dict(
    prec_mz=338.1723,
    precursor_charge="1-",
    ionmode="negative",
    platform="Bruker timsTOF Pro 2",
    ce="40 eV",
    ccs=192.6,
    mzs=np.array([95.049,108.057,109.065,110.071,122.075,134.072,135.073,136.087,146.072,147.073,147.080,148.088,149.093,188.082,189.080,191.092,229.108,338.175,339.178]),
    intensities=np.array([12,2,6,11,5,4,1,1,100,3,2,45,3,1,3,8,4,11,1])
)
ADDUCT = [M-H]-
CANDIDATE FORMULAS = C17H21N7O (-3.5 ppm), C15H30ClNO5 (-4.9 ppm), C14H24F3N3O3 (+7.7 ppm), C12H21N9O3 (+8.4 ppm); 33 CHNOPSFCl formulas within 10 ppm
FORMULA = C17H21N7O
PRECURSOR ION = C17H20N7O-
SMILES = CCc1nnc2n1CC(NC(=O)c1cnc3c(c1)c(C)nn3C)CC2
